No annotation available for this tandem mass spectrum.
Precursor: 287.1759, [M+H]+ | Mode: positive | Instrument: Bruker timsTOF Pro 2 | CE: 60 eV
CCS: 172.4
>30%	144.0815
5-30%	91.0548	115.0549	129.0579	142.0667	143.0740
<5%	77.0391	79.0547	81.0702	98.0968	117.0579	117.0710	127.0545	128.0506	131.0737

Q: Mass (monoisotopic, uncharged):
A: 286.1681
Q: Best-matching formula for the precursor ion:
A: C17H23N2O2+
Q: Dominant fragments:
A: 144.0815 C10H10N+, 143.0740 C10H9N+, 142.0667 C10H8N+, 129.0579 C9H7N+, 115.0549 C9H7+, 79.0547 C6H7+
Q: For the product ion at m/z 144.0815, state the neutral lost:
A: C7H13NO2
Q: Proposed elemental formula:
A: C17H22N2O2
Q: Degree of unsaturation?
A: 8
Q: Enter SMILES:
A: Cc1cccc2c(CC(=O)NCC3CCCC3O)c[nH]c12
